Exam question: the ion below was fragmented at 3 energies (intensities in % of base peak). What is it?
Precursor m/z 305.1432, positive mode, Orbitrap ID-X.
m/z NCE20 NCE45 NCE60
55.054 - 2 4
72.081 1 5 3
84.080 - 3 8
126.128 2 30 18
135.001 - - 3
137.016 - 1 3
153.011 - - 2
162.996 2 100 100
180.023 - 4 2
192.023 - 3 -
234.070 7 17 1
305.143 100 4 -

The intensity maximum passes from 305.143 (C15H21N4OS+) at low energy to 162.996 (C7H3N2OS+) at high energy.
1. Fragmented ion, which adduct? [M+H]+
2. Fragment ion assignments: 234.070 C11H12N3OS+; 162.996 C7H3N2OS+; 126.128 C8H16N+
3. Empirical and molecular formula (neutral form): C15H20N4OS
4. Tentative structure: O=C(NCCCCN1CCCC1)c1ccc2nsnc2c1
